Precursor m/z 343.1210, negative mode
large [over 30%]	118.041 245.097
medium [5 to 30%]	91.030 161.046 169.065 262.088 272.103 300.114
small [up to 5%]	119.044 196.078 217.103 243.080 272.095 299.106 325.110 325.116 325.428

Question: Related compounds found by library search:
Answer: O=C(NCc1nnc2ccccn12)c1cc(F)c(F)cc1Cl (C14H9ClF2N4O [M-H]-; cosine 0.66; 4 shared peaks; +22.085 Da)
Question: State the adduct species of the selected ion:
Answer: [M-H]-
Question: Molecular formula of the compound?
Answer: C20H16N4O2
Question: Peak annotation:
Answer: 169.065 C12H9O-, 161.046 C7H5N4O-, 118.041 C6H4N3-
Question: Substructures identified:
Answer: amide; phenol; benzene ring; pyridine
Question: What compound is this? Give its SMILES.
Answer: O=C(NCc1ccc(-c2ccc(O)cc2)cc1)c1ccc2nncn2c1
Question: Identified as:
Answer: N-({4'-hydroxy-[1,1'-biphenyl]-4-yl}methyl)-[1,2,4]triazolo[4,3-a]pyridine-6-carboxamide
Question: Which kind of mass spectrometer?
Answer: Bruker timsTOF Pro 2
Question: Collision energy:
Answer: 40 eV
Question: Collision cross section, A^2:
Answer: 202.8
